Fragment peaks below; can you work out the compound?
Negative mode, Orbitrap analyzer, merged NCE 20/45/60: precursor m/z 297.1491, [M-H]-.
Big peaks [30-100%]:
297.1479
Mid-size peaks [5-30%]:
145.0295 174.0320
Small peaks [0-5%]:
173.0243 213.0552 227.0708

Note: [M-H]- assumed; M = 297.1491 + 1.0073 = 298.1564 Da.
13 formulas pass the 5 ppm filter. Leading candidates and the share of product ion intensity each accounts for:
C17H24F2S -1.0 ppm, 84%
C19H22O3 -1.7 ppm, 100%
C12H22N6OS -4.0 ppm, 100%
C14H25F3OS -4.8 ppm, 56%
Fragment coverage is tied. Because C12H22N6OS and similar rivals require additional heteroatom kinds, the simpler C19H22O3 is chosen (-1.7 ppm; RDBE 9).
Given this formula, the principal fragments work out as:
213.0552 C13H9O3-, loss of C6H12
174.0320 C10H6O3-, loss of C9H15
145.0295 C9H5O2-, loss of C10H16O
Pieces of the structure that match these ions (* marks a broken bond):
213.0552 *C(C)=CCc1c(O)ccc2ccc(=O)oc12
174.0320 *Cc1c(O)ccc2ccc(=O)oc12
145.0295 *c1ccc2ccc(=O)oc2c1*
Structure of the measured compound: 8-geranylumbelliferone, C19H22O3, CC(C)=CCCC(C)=CCc1c(O)ccc2ccc(=O)oc12.
The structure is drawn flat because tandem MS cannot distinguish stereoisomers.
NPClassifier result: Shikimates and Phenylpropanoids > Coumarins
